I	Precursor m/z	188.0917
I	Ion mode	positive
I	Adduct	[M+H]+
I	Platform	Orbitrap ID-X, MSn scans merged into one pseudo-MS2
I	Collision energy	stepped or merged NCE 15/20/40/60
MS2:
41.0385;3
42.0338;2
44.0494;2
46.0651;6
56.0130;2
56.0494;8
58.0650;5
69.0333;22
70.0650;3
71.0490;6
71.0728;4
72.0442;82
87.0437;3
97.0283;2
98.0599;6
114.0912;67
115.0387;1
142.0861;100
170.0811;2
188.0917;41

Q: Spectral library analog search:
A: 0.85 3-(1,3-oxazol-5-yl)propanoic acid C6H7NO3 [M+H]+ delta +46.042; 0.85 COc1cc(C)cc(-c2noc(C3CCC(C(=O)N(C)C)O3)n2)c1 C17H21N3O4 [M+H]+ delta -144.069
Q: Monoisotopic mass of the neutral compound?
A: 187.0845
Q: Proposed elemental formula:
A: C8H13NO4
Q: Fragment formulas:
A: 142.0861 C7H12NO2+; 114.0912 C6H12NO+; 72.0442 C3H6NO+
Q: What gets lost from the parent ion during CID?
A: CH2O2 (formic acid (or H2O + CO)) to 142.0861
Q: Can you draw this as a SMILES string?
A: CN(C)C(=O)C1CCC(C(=O)O)O1
